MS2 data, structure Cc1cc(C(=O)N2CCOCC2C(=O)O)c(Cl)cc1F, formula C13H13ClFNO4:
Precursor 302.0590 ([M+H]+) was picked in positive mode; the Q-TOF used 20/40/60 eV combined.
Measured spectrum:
strong (>30%): 171.0023 [C8H5ClFO+]
medium (5-30%): 107.0299 [C7H4F+] 143.0063 [C7H5ClF+]
weak (<5%): 108.0372 [C7H5F+] 116.9908
